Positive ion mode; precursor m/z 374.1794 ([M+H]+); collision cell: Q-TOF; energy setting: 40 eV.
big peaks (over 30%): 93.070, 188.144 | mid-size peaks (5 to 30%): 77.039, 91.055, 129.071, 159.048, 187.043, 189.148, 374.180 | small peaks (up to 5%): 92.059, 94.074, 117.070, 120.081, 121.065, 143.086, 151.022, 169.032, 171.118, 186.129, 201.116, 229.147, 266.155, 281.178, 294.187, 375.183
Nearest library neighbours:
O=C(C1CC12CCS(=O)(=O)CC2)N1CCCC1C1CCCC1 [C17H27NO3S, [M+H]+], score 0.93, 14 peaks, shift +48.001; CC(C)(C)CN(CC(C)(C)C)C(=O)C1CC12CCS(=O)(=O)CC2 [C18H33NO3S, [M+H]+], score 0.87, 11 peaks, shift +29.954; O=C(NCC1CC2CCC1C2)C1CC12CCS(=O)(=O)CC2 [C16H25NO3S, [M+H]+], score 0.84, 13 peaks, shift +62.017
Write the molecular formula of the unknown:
C21H27NO3S
Report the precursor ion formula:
C21H28NO3S+
Anyone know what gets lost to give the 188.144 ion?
C8H10O3S
Which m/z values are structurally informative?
91.055 = benzyl/tropylium; 77.039 = phenyl
Compound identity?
1-{8-phenyl-6-azaspiro[3.4]octane-6-carbonyl}-6lambda6-thiaspiro[2.5]octane-6,6-dione
Tentative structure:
O=C(C1CC12CCS(=O)(=O)CC2)N1CC(c2ccccc2)C2(CCC2)C1
